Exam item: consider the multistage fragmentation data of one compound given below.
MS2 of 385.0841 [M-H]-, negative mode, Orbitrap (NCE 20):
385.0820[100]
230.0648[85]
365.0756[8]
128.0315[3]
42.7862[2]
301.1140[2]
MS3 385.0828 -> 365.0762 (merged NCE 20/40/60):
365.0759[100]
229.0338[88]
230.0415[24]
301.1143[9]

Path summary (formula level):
C17H16F3N2O3S- -(FH)-> C17H15F2N2O3S-
Which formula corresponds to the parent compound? C17H17F3N2O3S
Structure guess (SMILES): CCC(C)NS(=O)(=O)c1ccc(F)c(C(=O)Nc2ccc(F)c(F)c2)c1
